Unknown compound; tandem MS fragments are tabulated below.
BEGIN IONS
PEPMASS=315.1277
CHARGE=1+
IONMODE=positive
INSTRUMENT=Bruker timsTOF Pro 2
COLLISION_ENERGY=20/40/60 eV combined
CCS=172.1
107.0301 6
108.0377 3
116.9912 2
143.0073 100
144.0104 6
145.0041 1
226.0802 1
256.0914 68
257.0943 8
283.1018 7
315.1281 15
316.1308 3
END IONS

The [M+H]+ assignment implies a neutral mass of 315.1277 - 1.0073 = 314.1204 Da.
Got 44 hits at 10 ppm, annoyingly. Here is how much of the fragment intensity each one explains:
C15H20ClFN2O2 +2.2 ppm, 94%
C13H19FN4O2S -2.7 ppm, 94%
C14H20FN2O3P +2.8 ppm, 94%
No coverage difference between C15H20ClFN2O2 and C13H19FN4O2S was observed; formula = C15H20ClFN2O2 (+2.2 ppm, RDBE 6).
Interpretation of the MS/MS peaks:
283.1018 C14H17ClFN2O+, loss of methanol (CH4O)
256.0914 C13H16ClFNO+, loss of C2H5NO
143.0073 C7H5ClF+, loss of C8H16N2O2
108.0377 C7H5F+, loss of C8H16ClN2O2
107.0301 C7H4F+, loss of C8H17ClN2O2
Fragment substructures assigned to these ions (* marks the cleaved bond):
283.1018 *CC1(C(=O)NC)CCCN1Cc1ccc(F)c(Cl)c1
256.0914 *C1(COC)CCCN1Cc1ccc(F)c(Cl)c1
143.0073 *Cc1ccc(F)c(Cl)c1
108.0377 *Cc1ccc(F)c(*)c1
Everything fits CNC(=O)C1(COC)CCCN1Cc1ccc(F)c(Cl)c1, a C15H20ClFN2O2 molecule.
